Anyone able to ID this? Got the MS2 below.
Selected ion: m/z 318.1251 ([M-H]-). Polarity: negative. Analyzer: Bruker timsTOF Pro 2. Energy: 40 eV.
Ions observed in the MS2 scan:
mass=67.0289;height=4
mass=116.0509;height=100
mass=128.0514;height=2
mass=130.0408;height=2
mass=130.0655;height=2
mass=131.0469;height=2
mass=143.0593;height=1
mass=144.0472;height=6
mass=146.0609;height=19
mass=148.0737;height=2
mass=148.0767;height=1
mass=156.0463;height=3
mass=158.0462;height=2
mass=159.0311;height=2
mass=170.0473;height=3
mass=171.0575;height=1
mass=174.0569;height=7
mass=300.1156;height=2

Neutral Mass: 319.1321
Precursor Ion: C19H16N3O2-
Fragments: 174.0569 C10H8NO2-; 146.0609 C9H8NO-; 144.0472 C9H6NO-; 116.0509 C8H6N-; 67.0289 C3H3N2-
Formula: C19H17N3O2
Rdbe: 13
Groups: amide, alcohol, benzene ring, pyrazole
Smiles: O=C(NC1c2ccccc2CC1O)c1ccccc1-n1cccn1
